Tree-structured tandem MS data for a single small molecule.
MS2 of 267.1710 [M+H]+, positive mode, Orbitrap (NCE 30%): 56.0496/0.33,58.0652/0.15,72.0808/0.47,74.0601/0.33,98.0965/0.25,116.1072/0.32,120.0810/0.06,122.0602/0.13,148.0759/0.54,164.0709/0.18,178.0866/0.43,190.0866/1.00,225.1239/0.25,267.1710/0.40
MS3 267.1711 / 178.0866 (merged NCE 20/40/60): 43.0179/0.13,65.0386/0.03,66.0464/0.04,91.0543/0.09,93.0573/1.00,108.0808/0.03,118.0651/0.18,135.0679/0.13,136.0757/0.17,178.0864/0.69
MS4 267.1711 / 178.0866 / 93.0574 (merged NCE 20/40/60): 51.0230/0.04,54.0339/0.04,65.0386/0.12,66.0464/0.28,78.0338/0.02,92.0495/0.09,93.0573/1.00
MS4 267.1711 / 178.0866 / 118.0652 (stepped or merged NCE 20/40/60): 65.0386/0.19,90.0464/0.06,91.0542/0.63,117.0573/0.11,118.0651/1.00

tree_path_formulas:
C14H23N2O3+, minus C4H11NO gives C10H12NO2+, minus C4H5O2 gives C6H7N+
C14H23N2O3+, minus C4H11NO gives C10H12NO2+, minus C2H4O2 gives C8H8N+
Q: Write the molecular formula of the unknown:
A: C14H22N2O3
Q: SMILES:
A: CC(=O)Nc1ccc(OCC(O)CNC(C)C)cc1
Q: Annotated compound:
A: practolol
